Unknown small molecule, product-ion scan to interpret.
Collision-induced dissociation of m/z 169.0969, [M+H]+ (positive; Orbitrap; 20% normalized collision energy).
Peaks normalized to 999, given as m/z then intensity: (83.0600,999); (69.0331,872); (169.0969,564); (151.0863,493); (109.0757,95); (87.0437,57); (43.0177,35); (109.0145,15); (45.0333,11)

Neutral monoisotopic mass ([M+H]+): 169.0969 - 1.0073 = 168.0896 Da
Candidate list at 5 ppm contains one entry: C8H12N2O2 (-1.5 ppm, RDBE 4).
Peak-by-peak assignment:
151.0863 C8H11N2O+, loss of water (H2O)
109.0757 C6H9N2+, loss of acetic acid (C2H4O2)
87.0437 C4H7O2+, loss of C4H6N2
83.0600 C4H7N2+, loss of C4H6O2
69.0331 C4H5O+, loss of C4H8N2O
43.0177 C2H3O+, loss of C6H10N2O
Which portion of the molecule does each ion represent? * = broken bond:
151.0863 *C(=O)CC(C)n1ccc(C)n1
109.0757 *C(C)n1ccc(C)n1
87.0437 *C(C)CC(=O)O
83.0600 *n1ccc(C)n1
Compound: Cc1ccn(C(C)CC(=O)O)n1; Formula: C8H12N2O2
